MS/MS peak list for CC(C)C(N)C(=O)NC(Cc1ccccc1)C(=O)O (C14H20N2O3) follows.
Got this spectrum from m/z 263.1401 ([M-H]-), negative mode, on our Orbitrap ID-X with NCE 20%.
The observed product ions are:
263.1392 <100%> / 115.0876 <43%> / 147.0451 <16%> / 164.0715 <9%> / 219.1498 <7%> / 91.0552 <3%>
